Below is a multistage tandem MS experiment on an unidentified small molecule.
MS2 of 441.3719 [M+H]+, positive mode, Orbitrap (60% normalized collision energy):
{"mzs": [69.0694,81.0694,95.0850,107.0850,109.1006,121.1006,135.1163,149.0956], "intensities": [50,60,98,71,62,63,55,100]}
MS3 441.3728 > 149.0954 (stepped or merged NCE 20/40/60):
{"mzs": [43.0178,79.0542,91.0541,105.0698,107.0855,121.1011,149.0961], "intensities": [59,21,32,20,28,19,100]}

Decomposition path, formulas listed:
C30H49O2+ -(C20H36O)-> C10H13O+
1. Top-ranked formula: C30H48O2
2. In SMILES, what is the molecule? CC1CCC2(C)CCC3(C)C(=CC(=O)C4C5(C)CCC(O)C(C)(C)C5CCC43C)C2C1C
3. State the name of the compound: neoilexonol
4. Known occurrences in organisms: Ilex goshiensis, Ilex buergeri
